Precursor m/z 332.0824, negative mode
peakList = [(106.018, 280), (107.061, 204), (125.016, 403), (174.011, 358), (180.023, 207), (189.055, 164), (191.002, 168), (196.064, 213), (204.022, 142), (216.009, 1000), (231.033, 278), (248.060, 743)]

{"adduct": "[M-H]-", "formula": "C16H16ClN3O3", "smiles": "c1(C(=O)N(CC(=O)O)Cc2ccc(Cl)cc2)cnn(C2CC2)c1", "name": "2-{N-[(4-chlorophenyl)methyl]-1-(1-cyclopropyl-1H-pyrazol-4-yl)formamido}acetic acid", "instrument": "Bruker timsTOF Pro 2", "collision_energy": "40 eV", "ccs": "182.7"}
